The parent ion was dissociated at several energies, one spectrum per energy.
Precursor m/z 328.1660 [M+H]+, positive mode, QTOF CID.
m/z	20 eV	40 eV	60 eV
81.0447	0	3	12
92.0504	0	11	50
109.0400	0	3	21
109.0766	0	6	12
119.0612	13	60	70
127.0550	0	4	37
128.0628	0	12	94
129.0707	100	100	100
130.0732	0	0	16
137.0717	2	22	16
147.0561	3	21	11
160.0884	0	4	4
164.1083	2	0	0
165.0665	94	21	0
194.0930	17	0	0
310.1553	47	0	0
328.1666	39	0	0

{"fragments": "310.1553 C18H20N3O2+, 194.0930 C9H12N3O2+, 165.0665 C8H9N2O2+, 147.0561 C8H7N2O+, 137.0717 C7H9N2O+, 129.0707 C10H9+, 128.0628 C10H8+, 127.0550 C10H7+", "formula": "C18H21N3O3", "smiles": "O=C(NCC1(O)Cc2ccccc2C1)c1c[nH]nc1C1CCOC1"}
